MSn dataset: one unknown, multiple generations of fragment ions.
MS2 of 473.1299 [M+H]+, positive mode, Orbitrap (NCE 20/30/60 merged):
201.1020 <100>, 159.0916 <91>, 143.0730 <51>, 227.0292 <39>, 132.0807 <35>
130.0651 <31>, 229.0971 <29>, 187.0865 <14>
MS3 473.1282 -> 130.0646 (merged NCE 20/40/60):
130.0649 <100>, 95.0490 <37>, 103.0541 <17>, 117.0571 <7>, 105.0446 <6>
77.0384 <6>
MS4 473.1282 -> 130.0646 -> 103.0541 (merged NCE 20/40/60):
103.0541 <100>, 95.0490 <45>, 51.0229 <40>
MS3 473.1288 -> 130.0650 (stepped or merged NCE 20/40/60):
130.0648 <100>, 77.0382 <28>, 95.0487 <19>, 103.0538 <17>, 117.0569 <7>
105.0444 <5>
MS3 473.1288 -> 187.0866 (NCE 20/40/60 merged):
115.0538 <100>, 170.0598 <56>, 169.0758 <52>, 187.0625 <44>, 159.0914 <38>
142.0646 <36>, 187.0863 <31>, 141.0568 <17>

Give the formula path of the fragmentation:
C22H19F6N2O3+ -(C13H11F6NO3)-> C9H8N+ -(CHN)-> C8H7+
C22H19F6N2O3+ -(C11H8F6O2)-> C11H11N2O+
1. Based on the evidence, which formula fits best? C22H18F6N2O3
2. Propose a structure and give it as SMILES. CC(=O)NC(Cc1c[nH]c2ccccc12)C(=O)OCc1cc(C(F)(F)F)cc(C(F)(F)F)c1
